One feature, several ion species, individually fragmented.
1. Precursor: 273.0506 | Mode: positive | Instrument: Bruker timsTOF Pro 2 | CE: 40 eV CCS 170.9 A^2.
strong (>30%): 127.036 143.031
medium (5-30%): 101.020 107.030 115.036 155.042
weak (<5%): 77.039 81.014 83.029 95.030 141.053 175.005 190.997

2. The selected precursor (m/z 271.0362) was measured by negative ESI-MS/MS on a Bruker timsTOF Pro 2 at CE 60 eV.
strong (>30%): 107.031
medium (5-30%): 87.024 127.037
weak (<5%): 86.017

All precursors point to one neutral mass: 272.0433 from 273.0506 as [M+H]+, 272.0435 from 271.0362 as [M-H]-.
{"formula": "C11H10F2N2O2S", "fragments": "from the [M-H]- precursor, 127.037 C7H5F2-; 87.024 C7H3-", "smiles": "Cc1cc(S(=O)(=O)NC2(C#N)CC2)c(F)cc1F"}
